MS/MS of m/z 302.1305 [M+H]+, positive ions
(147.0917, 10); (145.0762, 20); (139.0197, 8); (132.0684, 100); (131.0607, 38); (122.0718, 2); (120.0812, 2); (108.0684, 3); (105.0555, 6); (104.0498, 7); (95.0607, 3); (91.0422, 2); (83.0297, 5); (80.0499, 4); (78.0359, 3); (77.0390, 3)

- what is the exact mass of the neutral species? 301.1227
- What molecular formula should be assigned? C16H16FN3O2
- Which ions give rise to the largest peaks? 147.0917 C9H11N2+; 145.0762 C9H9N2+; 139.0197 C7H4FO2+; 132.0684 C8H8N2+; 131.0607 C8H7N2+
- What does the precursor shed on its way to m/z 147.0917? C7H6FNO2
- Compound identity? N-[cyclopropyl(4-methylpyrimidin-2-yl)methyl]-2-fluoro-6-hydroxybenzamide
- In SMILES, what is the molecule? Cc1ccnc(C(NC(=O)c2c(O)cccc2F)C2CC2)n1
- Instrument: Bruker timsTOF Pro 2
- CE: 60 eV
- CCS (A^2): 170.0
